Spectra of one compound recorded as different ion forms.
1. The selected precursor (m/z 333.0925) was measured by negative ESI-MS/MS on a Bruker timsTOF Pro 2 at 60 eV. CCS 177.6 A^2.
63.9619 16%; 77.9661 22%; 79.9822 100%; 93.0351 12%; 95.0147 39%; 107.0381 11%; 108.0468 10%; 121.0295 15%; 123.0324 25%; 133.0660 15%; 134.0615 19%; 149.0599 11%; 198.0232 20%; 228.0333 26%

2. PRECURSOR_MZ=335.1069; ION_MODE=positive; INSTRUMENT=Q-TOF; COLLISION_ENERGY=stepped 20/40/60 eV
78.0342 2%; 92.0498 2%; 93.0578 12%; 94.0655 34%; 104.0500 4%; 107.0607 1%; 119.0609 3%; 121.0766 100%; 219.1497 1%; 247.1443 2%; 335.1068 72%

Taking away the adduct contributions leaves 334.0998 from 333.0925 as [M-H]-, 334.0996 from 335.1069 as [M+H]+.
Q: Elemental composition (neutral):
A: C16H18N2O4S
Q: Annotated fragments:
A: from the [M-H]- precursor, 228.0333 C9H10NO4S-, 198.0232 C8H8NO3S-, 79.9822 H2NO2S-, 77.9661 NO2S-, 63.9619 O2S-
Q: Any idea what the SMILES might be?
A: c1nccc(CNS(=O)(=O)c2ccc3c(c2)OCCCO3)c1C
Q: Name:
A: N-[(3-methylpyridin-4-yl)methyl]-3,4-dihydro-2H-1,5-benzodioxepine-7-sulfonamide
